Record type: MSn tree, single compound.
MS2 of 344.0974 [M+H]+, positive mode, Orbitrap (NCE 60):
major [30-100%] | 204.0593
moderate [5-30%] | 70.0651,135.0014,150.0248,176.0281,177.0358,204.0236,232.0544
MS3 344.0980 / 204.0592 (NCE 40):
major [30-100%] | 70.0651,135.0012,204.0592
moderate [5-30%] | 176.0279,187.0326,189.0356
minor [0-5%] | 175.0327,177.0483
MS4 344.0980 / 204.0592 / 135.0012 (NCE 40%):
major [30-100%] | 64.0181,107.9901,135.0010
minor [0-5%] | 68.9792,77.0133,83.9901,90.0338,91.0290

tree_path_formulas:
C16H15FN5OS+, minus C6H5FN2O gives C10H10N3S+, minus C4H7N gives C6H3N2S+
Chemical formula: C16H14FN5OS. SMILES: O=C(Nc1ccncc1F)C1CCCN1c1ncnc2sccc12.
